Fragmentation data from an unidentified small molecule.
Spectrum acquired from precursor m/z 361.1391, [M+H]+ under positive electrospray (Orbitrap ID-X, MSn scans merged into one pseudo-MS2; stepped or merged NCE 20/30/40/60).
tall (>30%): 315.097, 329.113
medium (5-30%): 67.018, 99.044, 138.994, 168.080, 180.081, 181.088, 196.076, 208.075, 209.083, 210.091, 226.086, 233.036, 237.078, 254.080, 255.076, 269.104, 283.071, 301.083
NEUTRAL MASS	360.1321
NEUTRAL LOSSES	CH4O (methanol) to 329.113, C2H6O (ethanol) to 315.097
FORMULA	C18H20N2O6
RDBE	10
SMILES	CCOC(=O)C1=C(C)NC(C)=C(C(=O)OC)C1c1cccc([N+](=O)[O-])c1
NAME	nitrendipine
